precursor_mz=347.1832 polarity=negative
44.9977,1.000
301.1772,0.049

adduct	[M+HCOO]-
formula	C15H22N6O
name	N-tert-butyl-1-{1-methyl-1H-pyrazolo[3,4-d]pyrimidin-4-yl}pyrrolidine-3-carboxamide
smiles	C(=O)(NC(C)(C)C)C1CCN(c2ncnc3c2cnn3C)C1
instrument	Orbitrap ID-X
collision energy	NCE 20%
